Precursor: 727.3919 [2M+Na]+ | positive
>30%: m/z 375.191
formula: C19H24N6O
instrument: Bruker timsTOF Pro 2
collision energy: 20 eV
ccs: 286.4
